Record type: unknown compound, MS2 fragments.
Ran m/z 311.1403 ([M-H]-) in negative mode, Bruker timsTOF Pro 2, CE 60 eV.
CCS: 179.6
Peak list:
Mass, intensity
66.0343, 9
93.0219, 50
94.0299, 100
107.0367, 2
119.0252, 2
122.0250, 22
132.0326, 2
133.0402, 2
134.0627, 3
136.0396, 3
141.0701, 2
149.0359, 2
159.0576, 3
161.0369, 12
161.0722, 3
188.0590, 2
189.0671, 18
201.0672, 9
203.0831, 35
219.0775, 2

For [M-H]- the neutral molecule weighs 311.1403 + 1.0073 = 312.1476.
38 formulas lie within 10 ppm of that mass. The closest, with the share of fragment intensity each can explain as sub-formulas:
C18H20N2O3 +0.6 ppm, 100%
C11H20N8OS -1.6 ppm, 100%
C13H21ClN6O +3.3 ppm, 100%
C12H21N6O2P +3.9 ppm, 100%
C11H17FN8O2 +5.5 ppm, 100%
Candidate C18H20N2O3 preferred (+0.6 ppm, RDBE 10); candidates such as C11H20N8OS achieve the same coverage only with more heteroatom kinds.
Product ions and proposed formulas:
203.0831 C11H11N2O2-, loss of C7H8O
189.0671 C10H9N2O2-, loss of C8H10O
122.0250 C6H4NO2-, loss of C12H15NO
94.0299 C5H4NO-, loss of C13H15NO2
93.0219 C5H3NO-, loss of C13H16NO2
Assign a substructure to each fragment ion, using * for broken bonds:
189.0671 *C1(*)CCCN1C(=O)c1cc[nH]c(=O)c1
122.0250 *C(=O)c1cc[nH]c(=O)c1
94.0299 *c1cc[nH]c(=O)c1
93.0219 *c1cc[nH]c(=O)c1
Structure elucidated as O=C(c1cc[nH]c(=O)c1)N1CCCC1(CO)Cc1ccccc1; its formula is C18H20N2O3.
